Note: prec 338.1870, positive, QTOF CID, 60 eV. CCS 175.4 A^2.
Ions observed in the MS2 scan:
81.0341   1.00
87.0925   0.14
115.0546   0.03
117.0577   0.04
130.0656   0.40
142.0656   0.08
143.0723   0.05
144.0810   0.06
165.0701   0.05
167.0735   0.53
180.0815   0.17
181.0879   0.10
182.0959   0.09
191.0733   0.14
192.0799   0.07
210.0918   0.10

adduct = [M+H]+
formula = C20H23N3O2
groups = amide; tertiary amine; benzene ring; indole; piperazine; furan
smiles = O=C(CCc1c[nH]c2ccccc12)N1CCN(Cc2ccco2)CC1
